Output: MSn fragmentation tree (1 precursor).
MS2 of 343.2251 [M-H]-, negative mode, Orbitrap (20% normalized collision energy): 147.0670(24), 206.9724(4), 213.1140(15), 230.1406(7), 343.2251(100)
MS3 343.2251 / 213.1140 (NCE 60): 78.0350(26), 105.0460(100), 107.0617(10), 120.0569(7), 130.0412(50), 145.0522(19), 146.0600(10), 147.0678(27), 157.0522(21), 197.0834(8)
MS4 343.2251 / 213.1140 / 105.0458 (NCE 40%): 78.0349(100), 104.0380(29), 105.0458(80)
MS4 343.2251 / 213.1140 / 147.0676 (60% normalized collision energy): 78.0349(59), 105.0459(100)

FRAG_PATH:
C18H27N6O-, minus C6H14N2O gives C12H13N4-, minus C6H8N2 gives C6H5N2-
C18H27N6O-, minus C6H14N2O gives C12H13N4-, minus C5H6 gives C7H7N4-
FORMULA: C18H28N6O
SMILES: CCN(CC)CC(=O)NCC1CC(Nc2ncnc3cc(C)[nH]c23)C1
